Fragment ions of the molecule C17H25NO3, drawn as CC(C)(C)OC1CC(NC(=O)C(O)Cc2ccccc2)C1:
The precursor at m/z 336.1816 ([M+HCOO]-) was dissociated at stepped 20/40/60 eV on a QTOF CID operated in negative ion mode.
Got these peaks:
30-100%: [290.176, 272.167, 198.113]
5-30%: [198.094]
Ion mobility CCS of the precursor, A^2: 186.5
